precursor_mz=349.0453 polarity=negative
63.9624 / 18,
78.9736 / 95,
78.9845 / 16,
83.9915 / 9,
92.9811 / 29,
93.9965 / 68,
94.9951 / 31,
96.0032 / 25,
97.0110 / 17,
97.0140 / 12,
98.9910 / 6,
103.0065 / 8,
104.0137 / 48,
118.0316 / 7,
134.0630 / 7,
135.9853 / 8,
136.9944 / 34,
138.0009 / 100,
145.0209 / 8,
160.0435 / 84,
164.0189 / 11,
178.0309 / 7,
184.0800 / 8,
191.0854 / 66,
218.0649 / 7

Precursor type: [M-H]-. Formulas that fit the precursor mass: C13H19ClN2O3S2 (0.0 ppm), C12H16F5O2PS (-0.9 ppm), C10H11FN4O9 (+4.5 ppm), C13H19ClF4S2 (-7.7 ppm); 135 CHNOPSFCl formulas within 10 ppm. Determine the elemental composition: C13H19ClN2O3S2. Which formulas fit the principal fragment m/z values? 191.0854 C7H15N2O2S-; 160.0435 C6H10NO2S-; 138.0009 C6H4NOS-; 96.0032 C5H4S-; 94.9951 C5H3S-; 93.9965 CH4NO2S-; 92.9811 C5HS-; 78.9736 HNO2S-. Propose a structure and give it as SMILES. CS(=O)(=O)NC1CCCC1CNC(=O)Cc1ccc(Cl)s1. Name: 2-(5-chlorothiophen-2-yl)-N-[(2-methanesulfonamidocyclopentyl)methyl]acetamide. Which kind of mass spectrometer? Bruker timsTOF Pro 2. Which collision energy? 60 eV. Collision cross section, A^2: 179.1.
